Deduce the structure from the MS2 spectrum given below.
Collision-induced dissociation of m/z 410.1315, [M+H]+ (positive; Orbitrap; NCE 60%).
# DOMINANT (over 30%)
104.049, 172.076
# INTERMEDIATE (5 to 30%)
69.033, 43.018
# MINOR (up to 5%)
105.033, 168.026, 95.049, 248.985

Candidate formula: C22H17F2N3O3
Translate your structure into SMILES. Cc1oc(-c2ccccc2)nc1Cn1c(=O)n(C2CC2)c(=O)c2cc(F)c(F)cc21
